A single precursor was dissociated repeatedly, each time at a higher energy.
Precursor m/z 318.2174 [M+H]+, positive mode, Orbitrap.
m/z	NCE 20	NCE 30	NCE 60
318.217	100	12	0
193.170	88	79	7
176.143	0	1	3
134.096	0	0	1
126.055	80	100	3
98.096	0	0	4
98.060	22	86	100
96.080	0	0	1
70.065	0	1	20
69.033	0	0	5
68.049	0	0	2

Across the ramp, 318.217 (C18H28N3O2+) is the base peak at the low end and 98.060 (C5H8NO+) at the high end.
- MolecularFormula: C18H27N3O2
- Annotation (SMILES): O=C1CCCN1CC(=O)N1N=C2CCCCC2C12CCCCC2
